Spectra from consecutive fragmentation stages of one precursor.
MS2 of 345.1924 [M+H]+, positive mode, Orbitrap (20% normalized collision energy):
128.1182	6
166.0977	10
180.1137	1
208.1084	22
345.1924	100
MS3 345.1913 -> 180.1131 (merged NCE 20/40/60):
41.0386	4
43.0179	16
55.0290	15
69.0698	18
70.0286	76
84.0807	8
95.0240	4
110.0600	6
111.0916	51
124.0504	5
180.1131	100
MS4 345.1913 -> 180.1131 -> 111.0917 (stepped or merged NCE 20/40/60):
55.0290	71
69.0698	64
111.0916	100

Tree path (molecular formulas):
C18H25N4O3+ -(C9H11NO2)-> C9H14N3O+ -(C3H3NO)-> C6H11N2+
Give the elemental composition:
C18H24N4O3
What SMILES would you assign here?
CCOc1ccc(NC(=O)C2CC(=O)NC(N3CCCCC3)=N2)cc1
